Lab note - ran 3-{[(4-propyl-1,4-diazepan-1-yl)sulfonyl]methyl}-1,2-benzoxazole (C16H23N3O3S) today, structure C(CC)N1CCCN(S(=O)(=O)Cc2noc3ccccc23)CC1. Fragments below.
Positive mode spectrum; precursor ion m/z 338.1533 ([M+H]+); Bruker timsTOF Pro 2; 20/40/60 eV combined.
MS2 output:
338.154  100 = C16H24N3O3S+, 143.155  31 = C8H19N2+, 141.139  4 = C8H17N2+, 132.045  8 = C8H6NO+, 115.124  3 = C6H15N2+, 113.108  15 = C6H13N2+, 104.050  3 = C7H6N+, 102.035  3 = C7H4N+, 100.113  4 = C6H14N+, 98.097  5 = C6H12N+, 96.081  2 = C6H10N+, 86.096  6 = C5H12N+, 85.089  8 = C5H11N+, 84.081  8 = C5H10N+, 82.066  3 = C5H8N+, 77.039  6 = C6H5+, 72.081  2 = C4H10N+, 70.065  6 = C4H8N+, 68.050  3 = C4H6N+
Collision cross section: 172.3
